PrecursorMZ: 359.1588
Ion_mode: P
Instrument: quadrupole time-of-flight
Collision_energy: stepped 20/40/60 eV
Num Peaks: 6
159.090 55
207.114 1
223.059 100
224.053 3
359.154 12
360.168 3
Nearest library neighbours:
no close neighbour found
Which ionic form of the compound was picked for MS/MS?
[M+Na]+
Which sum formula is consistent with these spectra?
C18H20N6O
Parent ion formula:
C18H20N6NaO+
Exercise: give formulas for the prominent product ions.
223.059 C10H8N4NaO+; 159.090 C8H12N2Na+
Top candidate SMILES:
CC(c1ccccn1)N(C)C(=O)Nc1ccn(Cc2ccccn2)n1
Title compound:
1-methyl-1-[1-(pyridin-2-yl)ethyl]-3-{1-[(pyridin-2-yl)methyl]-1H-pyrazol-3-yl}urea
